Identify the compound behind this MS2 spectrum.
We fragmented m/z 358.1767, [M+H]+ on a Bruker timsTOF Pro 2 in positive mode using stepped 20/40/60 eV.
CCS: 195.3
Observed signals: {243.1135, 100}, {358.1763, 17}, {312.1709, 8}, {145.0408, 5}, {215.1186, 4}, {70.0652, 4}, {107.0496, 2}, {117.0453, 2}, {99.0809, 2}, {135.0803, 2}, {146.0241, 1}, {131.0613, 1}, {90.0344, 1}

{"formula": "C19H23N3O4", "smiles": "CC(C)(C)Cc1nc(-c2cccc(C(=O)N3CCCC3C(=O)O)c2)no1", "name": "1-{3-[5-(2,2-dimethylpropyl)-1,2,4-oxadiazol-3-yl]benzoyl}pyrrolidine-2-carboxylic acid"}
